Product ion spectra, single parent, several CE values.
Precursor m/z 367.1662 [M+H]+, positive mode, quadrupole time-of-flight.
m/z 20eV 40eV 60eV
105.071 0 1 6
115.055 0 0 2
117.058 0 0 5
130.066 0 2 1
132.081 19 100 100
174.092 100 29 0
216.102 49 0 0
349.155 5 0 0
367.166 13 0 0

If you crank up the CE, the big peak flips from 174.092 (C11H12NO+) to 132.081 (C9H10N+).
Annotate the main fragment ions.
216.102 C13H14NO2+, 174.092 C11H12NO+, 132.081 C9H10N+
Molecular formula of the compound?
C21H22N2O4
Suggested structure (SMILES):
CC(=O)N1CCc2ccccc2C1CC(=O)NCc1cccc(C(=O)O)c1
Identity:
3-{[2-(2-acetyl-1,2,3,4-tetrahydroisoquinolin-1-yl)acetamido]methyl}benzoic acid
